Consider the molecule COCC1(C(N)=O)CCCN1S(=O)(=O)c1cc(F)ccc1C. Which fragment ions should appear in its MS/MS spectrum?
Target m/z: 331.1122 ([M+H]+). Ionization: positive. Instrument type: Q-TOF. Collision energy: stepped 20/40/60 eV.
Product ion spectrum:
- abundant: 109.046 [C7H6F+] / 286.092 [C13H17FNO3S+]
- less abundant: 80.051 / 83.030 / 98.061 [C5H8NO+] / 109.077 / 112.076 [C6H10NO+] / 113.084 [C6H11NO+] / 114.092 [C6H12NO+] / 141.103 [C7H13N2O+]
- low abundance: 81.046 / 82.066 [C5H8N+]
